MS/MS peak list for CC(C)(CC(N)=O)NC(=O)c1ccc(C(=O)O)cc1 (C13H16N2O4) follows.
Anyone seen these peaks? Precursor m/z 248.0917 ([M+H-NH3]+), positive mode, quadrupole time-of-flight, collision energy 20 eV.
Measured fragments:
83.0503 999 C5H7O+
149.0242 566 C8H5O3+
166.0504 109 C8H8NO3+
206.0820 160 C11H12NO3+
248.0929 24 C13H14NO4+
CCS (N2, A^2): 163.2
